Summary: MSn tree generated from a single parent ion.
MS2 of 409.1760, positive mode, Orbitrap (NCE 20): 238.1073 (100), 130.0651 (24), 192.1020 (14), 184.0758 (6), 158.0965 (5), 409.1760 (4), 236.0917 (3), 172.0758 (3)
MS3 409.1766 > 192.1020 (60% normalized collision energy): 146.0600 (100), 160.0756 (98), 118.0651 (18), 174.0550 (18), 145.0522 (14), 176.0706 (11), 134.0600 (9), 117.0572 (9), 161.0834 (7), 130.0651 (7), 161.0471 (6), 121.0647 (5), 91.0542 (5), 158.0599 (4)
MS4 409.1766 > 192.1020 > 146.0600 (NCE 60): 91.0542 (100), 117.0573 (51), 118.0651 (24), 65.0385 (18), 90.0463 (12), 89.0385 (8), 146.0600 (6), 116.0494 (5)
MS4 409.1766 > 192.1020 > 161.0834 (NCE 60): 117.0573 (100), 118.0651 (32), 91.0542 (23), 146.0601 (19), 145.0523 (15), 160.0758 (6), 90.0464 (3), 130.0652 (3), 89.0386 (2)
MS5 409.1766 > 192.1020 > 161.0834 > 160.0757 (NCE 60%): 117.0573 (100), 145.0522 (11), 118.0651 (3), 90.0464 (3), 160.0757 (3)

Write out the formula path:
C23H25N2O5+ -(C12H11NO3)-> C11H14NO2+ -(C2H6O)-> C9H8NO+
C23H25N2O5+ -(C12H11NO3)-> C11H14NO2+ -(CH3O)-> C10H11NO+ -(H)-> C10H10NO+
1. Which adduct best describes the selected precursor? [M+H]+
2. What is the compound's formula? C23H24N2O5
3. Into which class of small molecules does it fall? Organoheterocyclic compounds > Indoles and derivatives > Tryptamines and derivatives
4. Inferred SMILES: COc1cc2c(cc1OC)CN(C(=O)CCc1c[nH]c3ccccc13)C(C(=O)O)C2
